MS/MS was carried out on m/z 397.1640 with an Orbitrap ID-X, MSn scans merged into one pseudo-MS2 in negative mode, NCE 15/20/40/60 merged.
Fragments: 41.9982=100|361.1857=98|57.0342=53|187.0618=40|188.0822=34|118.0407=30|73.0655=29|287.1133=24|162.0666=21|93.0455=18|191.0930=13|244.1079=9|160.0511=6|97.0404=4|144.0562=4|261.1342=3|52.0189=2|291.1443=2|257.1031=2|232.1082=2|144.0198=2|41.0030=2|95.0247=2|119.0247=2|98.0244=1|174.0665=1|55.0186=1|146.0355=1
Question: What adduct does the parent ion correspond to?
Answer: [M+Cl]-
Question: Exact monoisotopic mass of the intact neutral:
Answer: 362.1954
Question: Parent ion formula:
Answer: C18H26ClN4O4-
Question: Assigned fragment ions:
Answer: 361.1857 C18H25N4O4-, 287.1133 C14H15N4O3-, 188.0822 C10H10N3O-, 187.0618 C9H7N4O-, 118.0407 C6H4N3-, 73.0655 C4H9O-, 57.0342 C3H5O-, 41.9982 CNO-
Question: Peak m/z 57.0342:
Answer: C3H5O-
Question: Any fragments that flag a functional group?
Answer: 41.9982 = cyanate
Question: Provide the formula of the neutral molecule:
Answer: C18H26N4O4
Question: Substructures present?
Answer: amide, carbamate, pyridine
Question: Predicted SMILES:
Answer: CC(C)C(=O)Nc1ncccc1C(=O)NC1CN(C(=O)OC(C)(C)C)C1
